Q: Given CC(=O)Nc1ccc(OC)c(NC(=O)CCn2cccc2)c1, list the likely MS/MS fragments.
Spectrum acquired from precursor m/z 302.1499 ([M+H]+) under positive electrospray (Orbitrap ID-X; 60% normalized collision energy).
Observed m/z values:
80.0490 100 C5H6N+
107.0599 15 C6H7N2+
108.0440 8
108.0678 14 C6H8N2+
122.0596 10 C7H8NO+
124.0627 15
139.0862 22 C7H11N2O+
140.0702 5
166.0733 7 C8H10N2O2+
181.0968 3 C9H13N2O2+
244.0991 3
